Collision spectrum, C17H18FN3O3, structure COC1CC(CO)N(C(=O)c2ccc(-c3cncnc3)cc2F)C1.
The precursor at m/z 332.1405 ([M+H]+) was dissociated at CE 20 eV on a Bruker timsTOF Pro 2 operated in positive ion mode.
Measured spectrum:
LARGE, over 30% at m/z 332.1413, 201.0468, 114.0920.
MEDIUM, 5 to 30% at m/z 300.1149, 314.1306, 82.0652.
SMALL, up to 5% at m/z 274.0985.
Collision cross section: 179.3
